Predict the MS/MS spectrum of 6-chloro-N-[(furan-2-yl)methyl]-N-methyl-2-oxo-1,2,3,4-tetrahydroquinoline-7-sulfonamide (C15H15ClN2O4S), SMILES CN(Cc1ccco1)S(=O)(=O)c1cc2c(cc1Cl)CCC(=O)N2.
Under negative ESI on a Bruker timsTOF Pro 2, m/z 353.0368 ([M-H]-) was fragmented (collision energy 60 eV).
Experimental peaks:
[
{179.0144, 100}
{143.0370, 96}
{142.0297, 27}
{144.0451, 24}
{160.0397, 19}
{171.0560, 10}
{166.0059, 6}
{207.0328, 5}
]
CCS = 177.9
